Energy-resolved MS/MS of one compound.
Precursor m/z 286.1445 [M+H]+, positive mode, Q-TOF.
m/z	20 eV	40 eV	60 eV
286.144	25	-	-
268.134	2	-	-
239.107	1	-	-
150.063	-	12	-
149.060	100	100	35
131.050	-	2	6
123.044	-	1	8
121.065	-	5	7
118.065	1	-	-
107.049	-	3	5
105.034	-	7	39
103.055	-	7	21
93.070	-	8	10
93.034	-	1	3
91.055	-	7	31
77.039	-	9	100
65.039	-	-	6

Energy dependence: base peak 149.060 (C9H9O2+) at low CE -> 77.039 (C6H5+) at high CE.
FRAGMENTS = 149.060 C9H9O2+; 105.034 C7H5O+; 103.055 C8H7+; 91.055 C7H7+; 77.039 C6H5+
FORMULA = C17H19NO3
SMILES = OCc1ccccc1CNCc1cccc2c1OCCO2
